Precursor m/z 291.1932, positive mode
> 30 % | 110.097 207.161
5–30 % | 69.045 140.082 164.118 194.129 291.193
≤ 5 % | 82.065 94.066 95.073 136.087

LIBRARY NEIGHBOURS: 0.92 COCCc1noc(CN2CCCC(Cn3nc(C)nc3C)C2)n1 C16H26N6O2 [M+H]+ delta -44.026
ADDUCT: [M+H]+
FORMULA: C14H22N6O
RDBE: 7
GROUPS: tertiary amine; piperidine
SMILES: Cc1noc(CN2CCCC(Cn3nc(C)nc3C)C2)n1
INSTRUMENT: Bruker timsTOF Pro 2
COLLISION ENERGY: stepped 20/40/60 eV
CCS: 161.6
